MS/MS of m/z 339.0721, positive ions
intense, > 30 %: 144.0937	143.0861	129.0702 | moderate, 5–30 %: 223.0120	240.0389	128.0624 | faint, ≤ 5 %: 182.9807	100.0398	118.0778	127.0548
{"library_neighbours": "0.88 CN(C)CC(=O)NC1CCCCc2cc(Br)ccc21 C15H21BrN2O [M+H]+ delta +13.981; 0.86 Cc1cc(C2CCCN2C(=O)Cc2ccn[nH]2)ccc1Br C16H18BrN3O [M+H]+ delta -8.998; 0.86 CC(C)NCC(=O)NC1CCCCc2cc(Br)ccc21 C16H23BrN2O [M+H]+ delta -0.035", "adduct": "[M+H]+", "neutral_mass": "338.0630", "formula": "C15H19BrN2O2", "smiles": "Cc1cc(C2CCCN2C(=O)CNC(C)=O)ccc1Br", "instrument": "Bruker timsTOF Pro 2", "collision_energy": "40 eV", "ccs": "169.2"}
